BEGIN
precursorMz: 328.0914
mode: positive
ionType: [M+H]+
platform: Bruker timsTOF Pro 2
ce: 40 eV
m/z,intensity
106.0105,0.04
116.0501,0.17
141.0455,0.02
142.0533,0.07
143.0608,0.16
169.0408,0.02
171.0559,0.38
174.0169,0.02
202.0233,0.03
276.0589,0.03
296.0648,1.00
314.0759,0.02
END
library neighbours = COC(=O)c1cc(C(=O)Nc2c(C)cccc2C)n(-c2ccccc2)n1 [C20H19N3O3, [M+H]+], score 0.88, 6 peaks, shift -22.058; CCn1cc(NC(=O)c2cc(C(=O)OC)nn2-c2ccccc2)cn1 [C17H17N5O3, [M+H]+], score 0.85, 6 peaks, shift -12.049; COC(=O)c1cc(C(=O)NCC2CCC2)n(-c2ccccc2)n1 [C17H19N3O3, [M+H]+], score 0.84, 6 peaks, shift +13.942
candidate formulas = C11H13F4N3O4 (-0.3 ppm), C12H17F3NO4P (-1.9 ppm), C14H12F3N3O3 (+3.2 ppm); 70 CHNOPSFCl formulas within 10 ppm
formula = C14H12F3N3O3
precursor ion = C14H13F3N3O3+
neutral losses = CH4O (methanol) to 296.0648
rdbe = 9
smiles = COC(=O)c1cc(C(=O)NCC(F)(F)F)n(-c2ccccc2)n1
